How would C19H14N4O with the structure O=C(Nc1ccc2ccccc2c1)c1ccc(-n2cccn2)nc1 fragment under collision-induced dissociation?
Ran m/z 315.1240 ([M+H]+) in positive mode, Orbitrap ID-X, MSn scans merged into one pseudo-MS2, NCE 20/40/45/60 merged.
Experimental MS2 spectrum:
ProductMz | rel. int. | annotation
63.023 | 21 | C5H3+
64.018 | 3 | 
66.034 | 4 | 
69.045 | 10 | C3H5N2+
90.034 | 35 | C6H4N+
91.054 | 3 | 
97.040 | 2 | 
108.044 | 3 | C6H6NO+
115.054 | 6 | 
117.045 | 42 | 
135.055 | 14 | 
142.065 | 7 | C10H8N+
144.055 | 21 | C8H6N3+
145.063 | 5 | C8H7N3+
162.066 | 4 | 
172.050 | 100 | C9H6N3O+
220.076 | 3 | 
229.076 | 10 | C16H9N2+
247.087 | 15 | C16H11N2O+
315.124 | 78 | C19H15N4O+
